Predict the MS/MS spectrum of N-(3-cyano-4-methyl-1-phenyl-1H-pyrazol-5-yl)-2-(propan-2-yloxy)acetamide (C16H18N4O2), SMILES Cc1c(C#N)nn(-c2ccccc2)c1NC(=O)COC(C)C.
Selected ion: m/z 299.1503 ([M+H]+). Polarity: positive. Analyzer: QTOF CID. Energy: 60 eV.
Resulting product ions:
m_z: [77.040,106.066,118.063,128.050,130.066,132.069,143.061,145.077,155.061,157.073]
I: [0.57,0.16,0.17,0.27,0.63,0.18,0.15,1.00,0.27,0.29]
CCS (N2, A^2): 172.9
